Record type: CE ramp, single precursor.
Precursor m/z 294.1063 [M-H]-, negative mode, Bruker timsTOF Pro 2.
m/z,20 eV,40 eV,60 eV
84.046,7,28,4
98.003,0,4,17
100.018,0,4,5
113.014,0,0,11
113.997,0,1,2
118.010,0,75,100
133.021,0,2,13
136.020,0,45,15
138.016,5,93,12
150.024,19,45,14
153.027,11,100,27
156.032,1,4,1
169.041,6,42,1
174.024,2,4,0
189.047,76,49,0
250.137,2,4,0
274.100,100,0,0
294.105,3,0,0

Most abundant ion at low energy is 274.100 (C14H13FN3O2-); at high energy it is 118.010 (C7HFN-).
Fragments	274.100 C14H13FN3O2-, 189.047 C10H6FN2O-, 169.041 C10H5N2O-, 153.027 C7H3F2N2-, 138.016 C7H2F2N-, 133.021 C7H2FN2-, 118.010 C7HFN-, 113.014 C7HN2-
Formula	C14H15F2N3O2
Smiles	N#Cc1cc(F)c(NCC(O)CN2CCCC2=O)c(F)c1
